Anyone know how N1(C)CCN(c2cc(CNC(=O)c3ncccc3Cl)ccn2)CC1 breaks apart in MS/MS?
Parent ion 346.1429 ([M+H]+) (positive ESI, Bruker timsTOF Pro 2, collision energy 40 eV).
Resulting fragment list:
mz 114.012 intens 5
mz 134.084 intens 4
mz 149.095 intens 8
mz 176.083 intens 100
mz 202.098 intens 9
mz 271.075 intens 3
mz 289.086 intens 15
CCS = 184.7
